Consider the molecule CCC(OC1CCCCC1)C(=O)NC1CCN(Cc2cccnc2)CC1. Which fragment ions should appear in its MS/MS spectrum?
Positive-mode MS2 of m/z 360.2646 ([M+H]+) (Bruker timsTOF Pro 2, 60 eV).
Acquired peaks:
dominant (30-100%)	82.0661 [C5H8N+] 92.0500 [C6H6N+] 94.0658 [C6H8N+]
intermediate (5-30%)	80.0504 [C5H6N+] 93.0574 [C6H7N+] 175.1236 [C11H15N2+]
minor (0-5%)	65.0398 [C5H5+] 83.0864 [C6H11+]
